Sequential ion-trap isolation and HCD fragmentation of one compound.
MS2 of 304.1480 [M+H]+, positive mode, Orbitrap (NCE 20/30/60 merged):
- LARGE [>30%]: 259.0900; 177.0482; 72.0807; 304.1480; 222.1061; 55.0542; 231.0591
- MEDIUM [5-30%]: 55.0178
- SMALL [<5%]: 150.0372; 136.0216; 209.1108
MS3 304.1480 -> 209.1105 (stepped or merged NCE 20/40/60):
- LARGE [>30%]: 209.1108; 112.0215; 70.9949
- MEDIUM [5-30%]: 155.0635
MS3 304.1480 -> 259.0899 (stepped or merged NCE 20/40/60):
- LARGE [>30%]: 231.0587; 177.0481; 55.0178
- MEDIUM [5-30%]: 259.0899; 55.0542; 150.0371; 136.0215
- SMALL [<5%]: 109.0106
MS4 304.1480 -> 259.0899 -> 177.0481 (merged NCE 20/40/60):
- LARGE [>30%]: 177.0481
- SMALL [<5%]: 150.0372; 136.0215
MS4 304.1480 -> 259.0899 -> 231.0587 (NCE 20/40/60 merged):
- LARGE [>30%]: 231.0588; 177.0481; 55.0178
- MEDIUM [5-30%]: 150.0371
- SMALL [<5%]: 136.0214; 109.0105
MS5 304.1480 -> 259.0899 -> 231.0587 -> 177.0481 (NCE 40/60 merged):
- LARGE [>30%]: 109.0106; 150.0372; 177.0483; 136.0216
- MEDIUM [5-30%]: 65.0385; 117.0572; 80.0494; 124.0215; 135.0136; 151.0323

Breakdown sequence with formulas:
C16H22N3OS+ -(C2H7N)-> C14H15N2OS+ -(C5H6O)-> C9H9N2S+
C16H22N3OS+ -(C2H7N)-> C14H15N2OS+ -(C2H4)-> C12H11N2OS+ -(C3H2O)-> C9H9N2S+
1. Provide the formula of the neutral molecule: C16H21N3OS
2. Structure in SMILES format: c1(N(CCN(C)C)C(=O)C2CCC2)nc2ccccc2s1
